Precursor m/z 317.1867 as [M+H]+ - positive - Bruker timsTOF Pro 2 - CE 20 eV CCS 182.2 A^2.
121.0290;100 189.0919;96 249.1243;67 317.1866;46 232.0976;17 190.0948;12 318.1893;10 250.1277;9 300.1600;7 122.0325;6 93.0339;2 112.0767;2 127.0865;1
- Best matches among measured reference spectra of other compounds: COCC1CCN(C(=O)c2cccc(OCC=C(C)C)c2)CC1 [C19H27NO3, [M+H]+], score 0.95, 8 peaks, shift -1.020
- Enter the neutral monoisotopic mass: 316.1787
- What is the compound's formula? C18H24N2O3
- Loss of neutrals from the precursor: H3N (ammonia) to 300.1600; C5H8 (isoprene (C5H8)) to 249.1243
- Structure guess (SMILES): CC(C)=CCOc1cccc(C(=O)N2CC(C)C(C(N)=O)C2)c1
